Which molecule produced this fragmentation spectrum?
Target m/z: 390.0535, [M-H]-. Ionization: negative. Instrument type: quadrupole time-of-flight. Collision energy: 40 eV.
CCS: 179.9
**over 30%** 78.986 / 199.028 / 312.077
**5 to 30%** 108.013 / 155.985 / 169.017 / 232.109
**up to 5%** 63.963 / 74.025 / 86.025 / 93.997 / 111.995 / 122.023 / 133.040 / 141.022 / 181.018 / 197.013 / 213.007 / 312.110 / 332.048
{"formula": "C14H18ClN3O6S", "smiles": "C(C1CN(C(=O)c2ccc(Cl)cn2)CCO1)N(CC(=O)O)S(C)(=O)=O"}
